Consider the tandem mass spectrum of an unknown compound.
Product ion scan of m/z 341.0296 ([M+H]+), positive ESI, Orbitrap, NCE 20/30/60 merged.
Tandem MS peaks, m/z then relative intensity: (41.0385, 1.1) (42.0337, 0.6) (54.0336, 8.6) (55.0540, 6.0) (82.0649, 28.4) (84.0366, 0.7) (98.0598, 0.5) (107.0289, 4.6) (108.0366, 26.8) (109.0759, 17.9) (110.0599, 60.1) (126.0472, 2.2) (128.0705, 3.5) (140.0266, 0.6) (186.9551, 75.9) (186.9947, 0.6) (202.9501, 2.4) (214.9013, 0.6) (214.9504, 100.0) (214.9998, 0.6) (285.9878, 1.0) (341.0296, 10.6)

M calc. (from [M+H]+): 341.0296 - 1.0073 = 340.0223 Da
The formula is C14H14BrFN2O2 (+0.2 ppm, RDBE 8).
Main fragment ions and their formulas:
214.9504 C8H5BrFO+, loss of C6H10N2O
186.9551 C7H5BrF+, loss of C7H10N2O2
110.0599 C6H8NO+, loss of C8H7BrFNO
109.0759 C6H9N2+, loss of C8H6BrFO2
108.0366 C7H5F+, loss of C7H10BrN2O2
107.0289 C7H4F+, loss of C7H11BrN2O2
82.0649 C5H8N+, loss of C9H7BrFNO2
54.0336 C3H4N+, loss of C11H11BrFNO2
Answer: C14H14BrFN2O2, CCc1nc(CNC(=O)c2cc(F)cc(Br)c2C)co1
